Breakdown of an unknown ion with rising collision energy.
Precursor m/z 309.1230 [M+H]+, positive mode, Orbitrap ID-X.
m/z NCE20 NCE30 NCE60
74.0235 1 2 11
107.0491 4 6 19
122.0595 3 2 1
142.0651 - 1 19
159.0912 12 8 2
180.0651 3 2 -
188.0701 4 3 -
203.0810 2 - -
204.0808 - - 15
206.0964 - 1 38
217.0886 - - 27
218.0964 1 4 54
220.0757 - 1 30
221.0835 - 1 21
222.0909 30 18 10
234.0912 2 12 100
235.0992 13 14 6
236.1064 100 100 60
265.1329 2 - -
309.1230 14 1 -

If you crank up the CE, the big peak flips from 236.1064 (C16H14NO+) to 234.0912 (C16H12NO+).
{"fragments": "236.1064 C16H14NO+, 235.0992 C16H13NO+, 234.0912 C16H12NO+, 222.0909 C15H12NO+, 221.0835 C15H11NO+, 220.0757 C15H10NO+, 218.0964 C16H12N+, 217.0886 C16H11N+", "formula": "C18H16N2O3", "smiles": "O=C(O)C1Cc2c([nH]c3ccccc23)C(c2ccc(O)cc2)N1"}
